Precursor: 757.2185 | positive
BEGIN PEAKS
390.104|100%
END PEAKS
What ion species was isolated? [2M+Na]+. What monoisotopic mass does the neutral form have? 367.1144. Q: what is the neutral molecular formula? C17H16F3N3O3. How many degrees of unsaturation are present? 10. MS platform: Bruker timsTOF Pro 2. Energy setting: 40 eV. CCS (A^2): 263.9.
